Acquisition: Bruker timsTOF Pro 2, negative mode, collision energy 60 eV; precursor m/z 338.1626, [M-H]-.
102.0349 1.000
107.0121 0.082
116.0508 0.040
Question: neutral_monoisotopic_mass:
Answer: 339.1695
Question: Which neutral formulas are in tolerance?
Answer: C18H21N5O2 (+1.0 ppm), C13H24F3N5S (-1.7 ppm), C10H25N7O4S (+3.0 ppm); 33 CHNOPSFCl formulas within 10 ppm
Question: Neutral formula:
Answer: C18H21N5O2
Question: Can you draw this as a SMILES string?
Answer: C1CC(Cn2nccc2NC(=O)N(C)Cc2ccc(C#N)cc2)CO1
Question: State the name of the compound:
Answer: 1-[(4-cyanophenyl)methyl]-1-methyl-3-{1-[(oxolan-3-yl)methyl]-1H-pyrazol-5-yl}urea
